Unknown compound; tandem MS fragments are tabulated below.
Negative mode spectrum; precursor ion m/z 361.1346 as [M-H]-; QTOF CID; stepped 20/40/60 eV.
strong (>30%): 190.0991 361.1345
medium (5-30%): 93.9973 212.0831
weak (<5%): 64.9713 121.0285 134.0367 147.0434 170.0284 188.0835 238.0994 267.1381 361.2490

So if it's [M-H]-, the molecule itself is 361.1346 + 1.0073 = 362.1419 Da.
Mass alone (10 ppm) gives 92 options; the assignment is C17H22N4O3S, error +1.7 ppm, RDBE 9.
Subformula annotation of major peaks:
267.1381 C16H17N3O-, loss of CH4NO2S
212.0831 C12H10N3O-, loss of C5H11NO2S
190.0991 C10H12N3O-, loss of C7H9NO2S
170.0284 C7H8NO2S-, loss of C10H13N3O
93.9973 CH4NO2S-, loss of C16H17N3O
Conclusion: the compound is CNS(=O)(=O)c1cccc(C(=O)Nc2cc(C3CCCCC3)[nH]n2)c1, formula C17H22N4O3S.
